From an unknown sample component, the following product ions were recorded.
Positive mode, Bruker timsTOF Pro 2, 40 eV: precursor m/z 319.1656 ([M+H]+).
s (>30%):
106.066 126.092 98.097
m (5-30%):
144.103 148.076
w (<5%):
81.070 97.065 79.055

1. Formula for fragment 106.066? C7H8N+
2. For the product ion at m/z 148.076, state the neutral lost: C8H13NO3
3. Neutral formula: C17H22N2O4
4. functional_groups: carboxylic acid; amide; benzene ring; piperidine
5. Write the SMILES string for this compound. CC(=O)Nc1ccc(CC(=O)N2CC(C(=O)O)CCC2C)cc1
